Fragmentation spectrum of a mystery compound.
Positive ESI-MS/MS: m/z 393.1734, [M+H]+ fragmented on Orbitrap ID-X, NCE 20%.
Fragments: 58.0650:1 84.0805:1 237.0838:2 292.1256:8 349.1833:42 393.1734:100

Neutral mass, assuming [M+H]+: 393.1734 - 1.0073 = 392.1661 Da.
Of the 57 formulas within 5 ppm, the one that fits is C19H22F2N4O3 (+0.3 ppm, RDBE 10).
Which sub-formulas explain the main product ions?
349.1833 C18H23F2N4O+, loss of carbon dioxide (CO2)
292.1256 C15H16F2N3O+, loss of C4H7NO2
These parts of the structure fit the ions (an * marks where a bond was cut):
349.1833 *c1cn(C2CC2)c2c(F)c(N3CC(C)NC(C)C3)c(F)c(N)c2c1=O
The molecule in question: sparfloxacin (C19H22F2N4O3), SMILES CC1CN(c2c(F)c(N)c3c(=O)c(C(=O)O)cn(C4CC4)c3c2F)CC(C)N1.
Classification: Quinoline carboxylic acids
